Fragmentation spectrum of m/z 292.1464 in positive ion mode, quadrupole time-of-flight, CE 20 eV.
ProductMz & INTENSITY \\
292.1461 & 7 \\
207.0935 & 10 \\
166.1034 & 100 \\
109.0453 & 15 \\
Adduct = [M+H]+
Formula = C15H18FN3O2
Groups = amide; tertiary amine; benzene ring; aryl fluoride
Smiles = Cc1cc(NC(=O)C(C)N(C)Cc2ccccc2F)on1
